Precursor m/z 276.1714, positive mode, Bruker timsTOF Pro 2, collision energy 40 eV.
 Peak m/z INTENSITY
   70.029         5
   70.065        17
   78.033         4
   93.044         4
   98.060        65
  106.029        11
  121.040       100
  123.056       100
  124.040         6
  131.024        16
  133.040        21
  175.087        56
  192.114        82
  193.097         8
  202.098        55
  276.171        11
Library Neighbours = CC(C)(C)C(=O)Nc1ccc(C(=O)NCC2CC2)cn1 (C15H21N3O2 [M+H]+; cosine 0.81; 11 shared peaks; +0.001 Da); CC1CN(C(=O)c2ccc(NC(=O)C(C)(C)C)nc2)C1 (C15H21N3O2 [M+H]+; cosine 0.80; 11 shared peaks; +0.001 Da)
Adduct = [M+H]+
Neutral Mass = 275.1634
Formula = C15H21N3O2
Fragments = 202.098 C11H12N3O+; 192.114 C10H14N3O+; 175.087 C10H11N2O+; 133.040 C7H5N2O+; 123.056 C6H7N2O+; 121.040 C6H5N2O+; 98.060 C5H8NO+; 70.065 C4H8N+
Diagnostic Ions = 70.065 = pyrrolinium (proline/pyrrolidine immonium)
Smiles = N(C(=O)C(C)(C)C)c1ccc(C(=O)N2CCCC2)cn1
Name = 2,2-dimethyl-N-[5-(pyrrolidine-1-carbonyl)pyridin-2-yl]propanamide
